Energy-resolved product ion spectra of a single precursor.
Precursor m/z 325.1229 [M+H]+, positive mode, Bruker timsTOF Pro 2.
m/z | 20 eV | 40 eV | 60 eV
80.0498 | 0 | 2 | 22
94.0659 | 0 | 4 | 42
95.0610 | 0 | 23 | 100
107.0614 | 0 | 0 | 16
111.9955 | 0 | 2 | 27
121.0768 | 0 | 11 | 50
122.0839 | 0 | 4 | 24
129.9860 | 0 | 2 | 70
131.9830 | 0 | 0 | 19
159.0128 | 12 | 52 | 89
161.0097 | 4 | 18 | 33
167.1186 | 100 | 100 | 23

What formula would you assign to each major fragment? 167.1186 C9H15N2O+, 159.0128 C6H5ClFN2+, 129.9860 C5H2ClFN+, 80.0498 C5H6N+
Q: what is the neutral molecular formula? C15H18ClFN4O
Proposed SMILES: Cn1cc(C2OCCCC2CNc2ncc(Cl)cc2F)cn1
Best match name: 5-chloro-3-fluoro-N-{[(2R,3S)-2-(1-methyl-1H-pyrazol-4-yl)oxan-3-yl]methyl}pyridin-2-amine
